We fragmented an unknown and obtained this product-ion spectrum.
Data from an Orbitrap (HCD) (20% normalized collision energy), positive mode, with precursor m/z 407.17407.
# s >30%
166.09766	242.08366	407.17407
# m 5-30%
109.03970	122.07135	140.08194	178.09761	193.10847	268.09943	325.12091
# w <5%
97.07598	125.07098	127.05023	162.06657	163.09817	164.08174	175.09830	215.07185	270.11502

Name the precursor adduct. [M+H]+. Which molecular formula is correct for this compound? C20H19FN8O. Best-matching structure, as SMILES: CN(C(=O)c1ccn(C)n1)C1CN(c2ccc3nnc(-c4cccc(F)c4)n3n2)C1.
